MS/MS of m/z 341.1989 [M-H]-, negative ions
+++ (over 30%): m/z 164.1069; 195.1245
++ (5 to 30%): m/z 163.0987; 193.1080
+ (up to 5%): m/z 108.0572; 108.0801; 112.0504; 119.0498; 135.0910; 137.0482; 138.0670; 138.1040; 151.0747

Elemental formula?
C19H26N4O2
Deduce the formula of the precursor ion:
C19H25N4O2-
Fragment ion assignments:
195.1245 C9H15N4O-; 193.1080 C9H13N4O-; 164.1069 C10H14NO-; 163.0987 C8H11N4-; 112.0504 C4H6N3O-
Resolved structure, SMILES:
COCc1n[nH]c(C2CCCCN2C(=O)Cc2cc(C)ccc2C)n1
Instrument:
Bruker timsTOF Pro 2
Which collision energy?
60 eV
CCS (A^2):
188.9
